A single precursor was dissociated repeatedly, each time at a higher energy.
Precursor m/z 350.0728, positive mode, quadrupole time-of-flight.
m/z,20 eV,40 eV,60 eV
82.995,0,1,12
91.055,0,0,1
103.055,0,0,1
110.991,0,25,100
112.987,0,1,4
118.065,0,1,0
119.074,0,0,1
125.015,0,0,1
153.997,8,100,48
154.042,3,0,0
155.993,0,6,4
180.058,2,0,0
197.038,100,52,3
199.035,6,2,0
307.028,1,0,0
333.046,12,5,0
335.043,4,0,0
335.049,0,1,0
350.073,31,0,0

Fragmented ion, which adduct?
[M+H]+
Fragment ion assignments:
333.046 C16H14ClN2O2S+, 153.997 C6H4NO2S+, 110.991 C5H3OS+, 82.995 C4H3S+
What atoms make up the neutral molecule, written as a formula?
C16H16ClN3O2S
Deduced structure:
NC(=O)c1ccc(C(=O)N2CCNCC2c2ccccc2Cl)s1
